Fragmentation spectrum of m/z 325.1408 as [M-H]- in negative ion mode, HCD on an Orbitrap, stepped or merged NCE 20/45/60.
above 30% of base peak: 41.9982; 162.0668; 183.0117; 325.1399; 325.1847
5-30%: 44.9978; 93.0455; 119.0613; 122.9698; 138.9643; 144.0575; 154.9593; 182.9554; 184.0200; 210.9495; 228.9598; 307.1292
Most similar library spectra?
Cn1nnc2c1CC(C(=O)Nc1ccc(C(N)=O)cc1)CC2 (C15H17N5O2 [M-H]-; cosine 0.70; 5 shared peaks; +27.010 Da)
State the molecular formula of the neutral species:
C16H18N6O2
Tentative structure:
Cc1ncncc1C(=O)N1CCN(c2ncccc2C(N)=O)CC1
